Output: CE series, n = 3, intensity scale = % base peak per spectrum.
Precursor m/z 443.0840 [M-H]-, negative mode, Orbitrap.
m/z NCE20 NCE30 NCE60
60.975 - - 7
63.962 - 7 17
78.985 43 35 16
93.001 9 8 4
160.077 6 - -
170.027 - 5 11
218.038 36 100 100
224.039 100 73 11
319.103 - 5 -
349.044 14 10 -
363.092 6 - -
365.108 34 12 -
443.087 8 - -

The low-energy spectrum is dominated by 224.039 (C10H10NO3S-), the high-energy spectrum by 218.038 (C12H9ClNO-).
{"fragments": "365.108 C21H18ClN2O2-; 224.039 C10H10NO3S-; 218.038 C12H9ClNO-; 170.027 C7H8NO2S-; 78.985 CH3O2S-; 63.962 O2S-", "formula": "C22H21ClN2O4S", "smiles": "c1cccc(Oc2ccc(Cl)cc2NC(=O)C(C)N(c2ccccc2)S(C)(=O)=O)c1"}
